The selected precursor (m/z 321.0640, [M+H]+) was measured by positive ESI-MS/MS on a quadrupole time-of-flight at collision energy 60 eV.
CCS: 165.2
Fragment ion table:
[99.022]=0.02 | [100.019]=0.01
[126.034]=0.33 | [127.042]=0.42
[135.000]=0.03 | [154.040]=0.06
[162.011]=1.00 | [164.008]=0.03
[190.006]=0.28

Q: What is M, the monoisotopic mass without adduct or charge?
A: 320.0564
Q: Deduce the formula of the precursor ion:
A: C15H14ClN2O4+
Q: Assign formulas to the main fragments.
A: 162.011 C9H5ClN+; 127.042 C9H5N+; 126.034 C9H4N+
Q: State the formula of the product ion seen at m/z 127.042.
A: C9H5N+
Q: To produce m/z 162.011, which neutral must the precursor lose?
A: C6H9NO4
Q: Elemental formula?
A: C15H13ClN2O4
Q: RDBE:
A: 10
Q: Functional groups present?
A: carboxylic acid; amide; benzene ring; pyridine; morpholine; aryl chloride
Q: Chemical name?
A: 4-(5-chloroquinoline-8-carbonyl)morpholine-2-carboxylic acid
Q: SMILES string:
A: O=C(O)C1CN(C(=O)c2ccc(Cl)c3cccnc23)CCO1
